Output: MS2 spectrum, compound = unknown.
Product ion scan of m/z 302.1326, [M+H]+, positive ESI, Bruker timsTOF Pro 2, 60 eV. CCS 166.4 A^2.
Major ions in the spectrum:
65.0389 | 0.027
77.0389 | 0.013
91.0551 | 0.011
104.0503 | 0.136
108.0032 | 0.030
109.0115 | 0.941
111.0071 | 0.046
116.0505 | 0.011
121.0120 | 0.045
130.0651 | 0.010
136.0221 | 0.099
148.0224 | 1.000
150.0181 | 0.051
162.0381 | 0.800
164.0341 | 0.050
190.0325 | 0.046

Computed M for [M+H]+: 302.1326 - 1.0073 = 301.1253
Taking C16H19N3OS from the 33 candidates at 10 ppm (+1.5 ppm error, RDBE 9).
Assigned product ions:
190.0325 C10H8NOS+, loss of C6H12N2
162.0381 C9H8NS+, loss of C7H12N2O
148.0224 C8H6NS+, loss of C8H14N2O
136.0221 C7H6NS+, loss of C9H14N2O
All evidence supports C16H19N3OS with the connectivity CC(C)N(CCC#N)C(=O)CCc1nc2ccccc2s1.
